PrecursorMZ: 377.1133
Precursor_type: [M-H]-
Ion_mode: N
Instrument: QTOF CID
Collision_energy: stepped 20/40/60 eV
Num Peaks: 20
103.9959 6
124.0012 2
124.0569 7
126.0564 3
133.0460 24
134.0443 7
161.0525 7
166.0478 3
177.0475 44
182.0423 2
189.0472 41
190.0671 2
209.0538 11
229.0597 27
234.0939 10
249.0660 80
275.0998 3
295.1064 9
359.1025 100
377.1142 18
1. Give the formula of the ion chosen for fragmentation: C16H17F4N2O4-
2. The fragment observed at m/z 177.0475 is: C9H6FN2O-
3. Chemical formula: C16H18F4N2O4
4. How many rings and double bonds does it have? 7
5. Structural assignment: Fc1cc(C(=O)NCC(F)(F)F)cc(NC(=O)CC(C)(C)C(=O)O)c1C
6. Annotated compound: 3-({3-fluoro-2-methyl-5-[(2,2,2-trifluoroethyl)carbamoyl]phenyl}carbamoyl)-2,2-dimethylpropanoic acid
